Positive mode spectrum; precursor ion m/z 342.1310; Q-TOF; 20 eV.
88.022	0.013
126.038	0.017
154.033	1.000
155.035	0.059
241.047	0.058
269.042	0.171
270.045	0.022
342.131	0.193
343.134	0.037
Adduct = [M+H]+
Neutral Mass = 341.1232
Formula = C15H23N3O2S2
Smiles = CCc1nc(C)c(C(=O)N2CSCC2C(=O)NC(C)CC)s1
